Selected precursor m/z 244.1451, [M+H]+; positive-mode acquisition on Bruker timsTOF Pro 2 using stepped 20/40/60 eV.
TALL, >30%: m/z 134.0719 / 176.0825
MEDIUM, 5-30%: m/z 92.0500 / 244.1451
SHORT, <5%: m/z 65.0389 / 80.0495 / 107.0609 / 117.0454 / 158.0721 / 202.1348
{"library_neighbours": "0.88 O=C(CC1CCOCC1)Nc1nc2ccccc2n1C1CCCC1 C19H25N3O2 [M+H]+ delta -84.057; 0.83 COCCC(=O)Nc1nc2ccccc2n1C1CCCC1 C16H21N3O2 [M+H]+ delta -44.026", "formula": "C14H17N3O", "fragments": "176.0825 C9H10N3O+; 134.0719 C7H8N3+", "smiles": "C(C)(=O)Nc1nc2ccccc2n1C1CCCC1"}
